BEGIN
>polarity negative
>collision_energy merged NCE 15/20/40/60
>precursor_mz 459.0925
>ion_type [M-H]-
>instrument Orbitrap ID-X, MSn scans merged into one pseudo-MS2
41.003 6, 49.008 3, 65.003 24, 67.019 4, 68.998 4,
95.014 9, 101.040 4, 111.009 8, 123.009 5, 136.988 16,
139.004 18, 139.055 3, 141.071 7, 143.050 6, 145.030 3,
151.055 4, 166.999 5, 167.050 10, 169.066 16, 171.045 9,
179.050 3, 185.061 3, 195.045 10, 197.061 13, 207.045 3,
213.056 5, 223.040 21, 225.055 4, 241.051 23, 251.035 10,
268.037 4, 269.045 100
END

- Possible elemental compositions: C15H23ClF2N4O6S (+0.6 ppm), C17H25N4O5PS2 (-1.4 ppm), C16H29O9PS2 (+1.6 ppm), C22H20O11 (-1.7 ppm); 201 CHNOPSFCl formulas within 5 ppm
- What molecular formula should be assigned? C22H20O11
- Key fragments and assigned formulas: 269.045 C15H9O5-, 241.051 C14H9O4-, 223.040 C14H7O3-, 139.004 C6H3O4-, 65.003 C4HO-
- Compound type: Phenylpropanoids and polyketides > Flavonoids
- What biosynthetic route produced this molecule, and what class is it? Shikimates and Phenylpropanoids; Flavonoids
- Compound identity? Baicalin methyl ester
- Suggested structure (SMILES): COC(=O)C1OC(Oc2cc3oc(-c4ccccc4)cc(=O)c3c(O)c2O)C(O)C(O)C1O
- Natural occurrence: Scutellaria baicalensis
